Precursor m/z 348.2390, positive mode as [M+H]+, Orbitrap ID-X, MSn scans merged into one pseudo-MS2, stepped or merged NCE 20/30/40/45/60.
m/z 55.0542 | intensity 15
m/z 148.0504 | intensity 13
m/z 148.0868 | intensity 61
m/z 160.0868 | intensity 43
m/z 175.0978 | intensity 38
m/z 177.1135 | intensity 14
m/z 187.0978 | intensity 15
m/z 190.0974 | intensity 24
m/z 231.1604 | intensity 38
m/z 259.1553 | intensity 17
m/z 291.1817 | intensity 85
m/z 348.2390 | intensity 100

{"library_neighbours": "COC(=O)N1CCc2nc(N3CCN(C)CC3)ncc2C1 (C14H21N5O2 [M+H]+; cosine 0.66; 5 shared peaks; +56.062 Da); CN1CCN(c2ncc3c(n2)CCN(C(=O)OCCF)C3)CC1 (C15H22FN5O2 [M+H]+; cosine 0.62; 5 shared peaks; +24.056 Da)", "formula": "C18H29N5O2", "fragments": "291.1817 C15H23N4O2+; 231.1604 C13H19N4+; 175.0978 C9H11N4+; 160.0868 C9H10N3+; 148.0868 C8H10N3+", "groups": "amide; methoxy; tertiary amine; piperazine; pyrimidine", "smiles": "CCC(C)(OC)C(=O)N1CCc2nc(N3CCN(C)CC3)ncc2C1"}
